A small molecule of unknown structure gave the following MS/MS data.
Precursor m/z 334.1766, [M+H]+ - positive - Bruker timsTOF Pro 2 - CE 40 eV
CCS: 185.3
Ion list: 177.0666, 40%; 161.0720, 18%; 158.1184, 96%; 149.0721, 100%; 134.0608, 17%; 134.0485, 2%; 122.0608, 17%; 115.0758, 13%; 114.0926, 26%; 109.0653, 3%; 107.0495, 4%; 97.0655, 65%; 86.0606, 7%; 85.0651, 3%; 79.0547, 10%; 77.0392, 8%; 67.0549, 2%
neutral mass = 333.1689
precursor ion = C17H24N3O4+
fragments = 177.0666 C9H9N2O2+; 161.0720 C9H9N2O+; 158.1184 C8H16NO2+; 149.0721 C8H9N2O+; 122.0608 C7H8NO+; 115.0758 C6H11O2+; 114.0926 C6H12NO+; 97.0655 C6H9O+
diagnostic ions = 77.0392 = phenyl
formula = C17H23N3O4
rdbe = 8
groups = alcohol, methoxy, tertiary amine, benzene ring
smiles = COc1ccc(-c2noc(CN(C)C3(CO)CCOCC3)n2)cc1
